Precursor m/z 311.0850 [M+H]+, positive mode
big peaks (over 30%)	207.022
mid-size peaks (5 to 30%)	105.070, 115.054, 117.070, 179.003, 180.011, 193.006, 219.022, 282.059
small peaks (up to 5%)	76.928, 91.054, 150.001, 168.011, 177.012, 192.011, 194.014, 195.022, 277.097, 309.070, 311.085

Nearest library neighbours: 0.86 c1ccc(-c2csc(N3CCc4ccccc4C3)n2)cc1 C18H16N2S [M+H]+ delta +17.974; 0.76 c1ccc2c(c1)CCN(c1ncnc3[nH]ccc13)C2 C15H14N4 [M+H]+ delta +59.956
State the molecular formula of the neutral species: C17H14N2O2S
Fragment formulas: 207.022 C9H7N2O2S+; 193.006 C8H5N2O2S+; 180.011 C8H6NO2S+; 117.070 C9H9+; 105.070 C8H9+
Structure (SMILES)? c1ccc2c(c1)CCN(c1nc3cc4c(cc3s1)OCO4)C2
Instrument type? Orbitrap ID-X
CE: NCE 60%
